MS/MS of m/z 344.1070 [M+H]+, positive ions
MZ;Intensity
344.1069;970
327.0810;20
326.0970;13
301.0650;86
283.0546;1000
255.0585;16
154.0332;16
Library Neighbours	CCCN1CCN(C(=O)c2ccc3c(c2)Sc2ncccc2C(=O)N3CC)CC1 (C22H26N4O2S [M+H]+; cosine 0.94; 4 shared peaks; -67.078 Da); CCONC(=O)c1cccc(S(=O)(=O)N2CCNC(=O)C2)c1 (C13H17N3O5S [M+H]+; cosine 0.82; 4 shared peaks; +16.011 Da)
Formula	C17H17N3O3S
Fragments	283.0546 C15H11N2O2S+
Rdbe	11
Smiles	CCc1cc2c(Oc3cccc(C(=O)NCCO)c3)ncnc2s1
Instrument	Bruker timsTOF Pro 2
Collision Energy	20 eV
Ccs	192.9
